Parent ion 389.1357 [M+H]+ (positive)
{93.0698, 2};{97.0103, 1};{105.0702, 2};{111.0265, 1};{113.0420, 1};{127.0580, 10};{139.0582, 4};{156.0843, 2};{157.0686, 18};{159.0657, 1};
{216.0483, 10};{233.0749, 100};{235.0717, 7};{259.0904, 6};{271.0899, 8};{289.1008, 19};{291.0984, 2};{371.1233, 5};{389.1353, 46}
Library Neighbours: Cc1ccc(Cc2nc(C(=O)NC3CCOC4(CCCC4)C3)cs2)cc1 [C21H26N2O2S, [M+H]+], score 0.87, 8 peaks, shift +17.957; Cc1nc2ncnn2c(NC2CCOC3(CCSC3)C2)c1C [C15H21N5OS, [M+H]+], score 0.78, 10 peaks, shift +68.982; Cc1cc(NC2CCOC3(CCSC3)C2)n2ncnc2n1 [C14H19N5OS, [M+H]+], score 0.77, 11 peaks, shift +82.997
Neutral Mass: 388.1279
Candidate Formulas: C13H21F4N4O3P (-0.8 ppm), C20H24N2O2S2 (+1.3 ppm), C23H17F5 (+8.7 ppm), C13H25ClN2O9 (+9.2 ppm); 147 CHNOPSFCl formulas within 10 ppm
Formula: C20H24N2O2S2
Fragments: 371.1233 C20H23N2OS2+; 289.1008 C15H17N2O2S+; 271.0899 C15H15N2OS+; 259.0904 C14H15N2OS+; 233.0749 C12H13N2OS+; 216.0483 C12H10NOS+; 157.0686 C8H13OS+; 127.0580 C7H11S+
Neutral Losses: H2O (water) to 371.1233
Groups: amide, thioether, benzene ring, thiazole
Smiles: c1sc(Cc2ccc(C)cc2)nc1C(=O)NC1CCOC2(CCSC2)C1
Name: 2-[(4-methylphenyl)methyl]-N-{6-oxa-2-thiaspiro[4.5]decan-9-yl}-1,3-thiazole-4-carboxamide
Instrument: Bruker timsTOF Pro 2
Collision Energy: 20 eV
Ccs: 202.3
